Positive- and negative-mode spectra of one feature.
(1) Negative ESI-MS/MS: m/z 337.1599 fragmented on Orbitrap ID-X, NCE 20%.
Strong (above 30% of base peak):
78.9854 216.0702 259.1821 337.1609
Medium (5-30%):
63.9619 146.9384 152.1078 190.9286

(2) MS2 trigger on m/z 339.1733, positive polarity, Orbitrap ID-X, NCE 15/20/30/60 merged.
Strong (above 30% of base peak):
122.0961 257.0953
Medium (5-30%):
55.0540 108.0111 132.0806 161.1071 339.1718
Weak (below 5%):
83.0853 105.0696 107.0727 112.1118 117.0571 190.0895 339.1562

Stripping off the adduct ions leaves 338.1672 from 337.1599 as [M-H]-; 338.1660 from 339.1733 as [M+H]+.
- Candidate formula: C17H26N2O3S
- Formula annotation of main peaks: from the [M-H]- precursor, 259.1821 C16H23N2O-, 216.0702 C9H14NO3S-, 78.9854 CH3O2S-, 63.9619 O2S-
- Proposed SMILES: Cc1ccc(C)c(NC(=O)CN(C2CCCCC2)S(C)(=O)=O)c1
- Assigned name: 2-[cyclohexyl(methylsulfonyl)amino]-N-(2,5-dimethylphenyl)acetamide
